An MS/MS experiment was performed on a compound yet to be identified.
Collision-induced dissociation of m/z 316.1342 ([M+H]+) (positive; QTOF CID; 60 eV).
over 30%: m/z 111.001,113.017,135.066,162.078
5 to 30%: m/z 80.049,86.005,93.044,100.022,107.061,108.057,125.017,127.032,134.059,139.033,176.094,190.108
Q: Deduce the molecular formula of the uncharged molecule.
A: C14H17N7S
Q: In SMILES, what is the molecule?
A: Cc1nnc2ccc(N3CCCN(c4nccs4)CC3)nn12
